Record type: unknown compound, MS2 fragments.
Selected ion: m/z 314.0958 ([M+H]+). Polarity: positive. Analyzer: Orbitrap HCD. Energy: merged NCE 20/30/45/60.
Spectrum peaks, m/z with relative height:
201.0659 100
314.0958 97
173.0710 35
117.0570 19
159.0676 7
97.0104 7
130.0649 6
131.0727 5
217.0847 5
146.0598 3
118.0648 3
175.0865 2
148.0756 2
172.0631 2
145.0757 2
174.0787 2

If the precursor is [M+H]+, then M = 314.0958 - 1.0073 = 313.0885 Da.
Searched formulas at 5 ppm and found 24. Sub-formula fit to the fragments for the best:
C16H15N3O2S +0.1 ppm, 100%
C8H17ClFN7OS -0.8 ppm, 99%
C13H13F2N3O4 +3.5 ppm, 97%
C13H16FN3O3S -3.6 ppm, 100%
Equal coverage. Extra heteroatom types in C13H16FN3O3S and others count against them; C16H15N3O2S stands (+0.1 ppm, RDBE 11).
My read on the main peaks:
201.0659 C11H9N2O2+, loss of C5H7NS
173.0710 C10H9N2O+, loss of C6H7NOS
159.0676 C10H9NO+, loss of C6H7N2OS
117.0570 C8H7N+, loss of C8H9N2O2S
97.0104 C5H5S+, loss of C11H11N3O2
Annotation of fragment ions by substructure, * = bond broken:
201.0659 *C(=O)NCc1ccnc(-c2ccco2)c1
173.0710 *NCc1ccnc(-c2ccco2)c1
159.0676 *Cc1ccnc(-c2ccco2)c1
97.0104 *Cc1cccs1
Assigned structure O=C(NCc1ccnc(-c2ccco2)c1)NCc1cccs1; molecular formula C16H15N3O2S.
